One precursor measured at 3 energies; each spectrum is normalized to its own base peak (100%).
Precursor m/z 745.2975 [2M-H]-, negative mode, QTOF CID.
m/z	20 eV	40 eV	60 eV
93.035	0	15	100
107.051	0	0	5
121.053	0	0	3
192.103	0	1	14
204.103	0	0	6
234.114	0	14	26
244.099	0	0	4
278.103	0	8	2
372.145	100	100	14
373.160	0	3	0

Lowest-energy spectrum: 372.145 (C20H22NO6-) on top. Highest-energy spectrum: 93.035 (C6H5O-) on top.
Q: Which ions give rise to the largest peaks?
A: 372.145 C20H22NO6-, 234.114 C13H16NO3-, 192.103 C11H14NO2-, 93.035 C6H5O-
Q: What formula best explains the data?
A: C20H23NO6
Q: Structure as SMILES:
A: Cc1oc(C(=O)N(CC(=O)O)C2CCOCC2)cc1COc1ccccc1
Q: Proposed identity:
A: 2-{1-[5-methyl-4-(phenoxymethyl)furan-2-yl]-N-(oxan-4-yl)formamido}acetic acid
